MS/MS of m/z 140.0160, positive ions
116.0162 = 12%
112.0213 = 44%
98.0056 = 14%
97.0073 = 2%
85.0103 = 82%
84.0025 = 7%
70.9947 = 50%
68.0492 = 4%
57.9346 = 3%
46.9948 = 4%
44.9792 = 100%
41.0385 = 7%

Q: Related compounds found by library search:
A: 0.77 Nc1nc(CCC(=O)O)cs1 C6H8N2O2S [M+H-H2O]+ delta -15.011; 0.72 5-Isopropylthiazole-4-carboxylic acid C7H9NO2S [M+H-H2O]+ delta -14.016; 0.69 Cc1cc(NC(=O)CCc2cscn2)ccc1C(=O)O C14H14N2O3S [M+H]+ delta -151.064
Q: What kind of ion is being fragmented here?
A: [M+H-H2O]+
Q: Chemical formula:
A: C6H7NO2S
Q: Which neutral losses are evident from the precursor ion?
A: CO (carbon monoxide) to 112.0213
Q: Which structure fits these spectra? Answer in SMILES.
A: O=C(O)CCc1cscn1
Q: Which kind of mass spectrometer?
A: Orbitrap ID-X
Q: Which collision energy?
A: 60% (normalized)
